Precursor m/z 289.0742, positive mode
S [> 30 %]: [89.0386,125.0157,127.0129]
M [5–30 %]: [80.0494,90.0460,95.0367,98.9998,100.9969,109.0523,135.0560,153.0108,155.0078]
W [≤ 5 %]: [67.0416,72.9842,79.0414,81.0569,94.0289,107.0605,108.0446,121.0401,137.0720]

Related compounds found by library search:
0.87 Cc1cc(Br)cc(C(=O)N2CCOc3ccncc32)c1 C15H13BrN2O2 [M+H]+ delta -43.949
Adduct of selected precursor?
[M+H]+
Candidate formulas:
C15H13ClN2O2 (+1.3 ppm), C14H13N2O3P (+1.9 ppm), C11H6F2N8 (-4.9 ppm), C8H15F3N4S2 (-7.3 ppm), C13H12ClF3N2 (+9.8 ppm); 52 CHNOPSFCl formulas within 10 ppm
Molecular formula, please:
C15H13ClN2O2
Which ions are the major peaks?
153.0108 C8H6ClO+, 125.0157 C7H6Cl+, 89.0386 C7H5+
Index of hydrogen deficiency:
10
Best-matching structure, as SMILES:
Cc1cccc(C(=O)N2CCOc3ccncc32)c1Cl
Instrument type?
Bruker timsTOF Pro 2
Energy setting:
60 eV
Collision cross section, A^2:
162.6
